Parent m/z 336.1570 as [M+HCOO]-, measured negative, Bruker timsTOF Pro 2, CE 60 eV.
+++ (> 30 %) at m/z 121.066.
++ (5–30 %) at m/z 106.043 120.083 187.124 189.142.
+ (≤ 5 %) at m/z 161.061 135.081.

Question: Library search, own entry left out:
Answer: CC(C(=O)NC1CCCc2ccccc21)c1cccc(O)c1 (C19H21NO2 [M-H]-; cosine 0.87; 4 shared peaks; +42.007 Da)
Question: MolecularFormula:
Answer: C15H21N3O3
Question: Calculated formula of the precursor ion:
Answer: C16H22N3O5-
Question: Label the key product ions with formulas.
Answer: 187.124 C12H15N2-; 161.061 C10H9O2-; 121.066 C8H9O-; 120.083 C8H10N-
Question: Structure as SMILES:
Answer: CCc1ccc(OCC(=O)NC2CCN(C(N)=O)C2)cc1
